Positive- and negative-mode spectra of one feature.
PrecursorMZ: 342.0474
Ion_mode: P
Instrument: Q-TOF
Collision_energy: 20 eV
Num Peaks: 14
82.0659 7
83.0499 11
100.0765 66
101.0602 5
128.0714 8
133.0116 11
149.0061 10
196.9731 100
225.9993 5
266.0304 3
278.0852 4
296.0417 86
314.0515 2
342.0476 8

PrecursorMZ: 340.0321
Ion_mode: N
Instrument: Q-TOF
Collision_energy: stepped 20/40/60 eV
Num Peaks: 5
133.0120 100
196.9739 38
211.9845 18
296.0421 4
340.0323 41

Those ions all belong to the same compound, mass 341.0401 from 342.0474 as [M+H]+; 341.0394 from 340.0321 as [M-H]-.
Formula: C14H15NO5S2
Fragments: from the [M-H]- precursor, 296.0421 C13H14NO3S2-; 211.9845 C8H6NO2S2-; 196.9739 C8H5O2S2-; 133.0120 C8H5S-
Smiles: O=C(O)C(NS(=O)(=O)c1csc2ccccc12)C1CCOC1
Name: 2-(1-benzothiophene-3-sulfonamido)-2-(oxolan-3-yl)acetic acid
